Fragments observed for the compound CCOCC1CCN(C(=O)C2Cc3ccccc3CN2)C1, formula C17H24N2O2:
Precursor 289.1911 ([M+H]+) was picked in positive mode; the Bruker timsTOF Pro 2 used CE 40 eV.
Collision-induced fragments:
# HIGH
130.066 [C9H8N+]; 132.081 [C9H10N+]
# MID
84.082 [C5H10N+]; 117.058 [C8H7N+]; 130.123 [C7H16NO+]
# LOW
105.071 [C8H9+]; 115.055 [C9H7+]
